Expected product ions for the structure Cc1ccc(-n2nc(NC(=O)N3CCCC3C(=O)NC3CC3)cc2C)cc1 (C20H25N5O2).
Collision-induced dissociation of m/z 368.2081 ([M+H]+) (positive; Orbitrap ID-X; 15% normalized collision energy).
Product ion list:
s (>30%): 155.118 214.098
m (5-30%): 311.150 368.207
w (<5%): 70.065
